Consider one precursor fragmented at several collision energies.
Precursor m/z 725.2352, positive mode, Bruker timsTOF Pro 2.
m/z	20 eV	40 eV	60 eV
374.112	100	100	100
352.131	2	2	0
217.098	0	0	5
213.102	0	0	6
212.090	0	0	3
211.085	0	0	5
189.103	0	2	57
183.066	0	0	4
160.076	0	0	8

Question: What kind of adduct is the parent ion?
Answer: [2M+Na]+
Question: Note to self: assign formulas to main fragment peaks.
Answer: 374.112 C19H17N3NaO4+, 189.103 C11H13N2O+
Question: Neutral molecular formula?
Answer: C19H17N3O4
Question: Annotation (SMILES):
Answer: CN(C(=O)c1cc(-c2ccco2)on1)C1CCN(c2ccccc2)C1=O
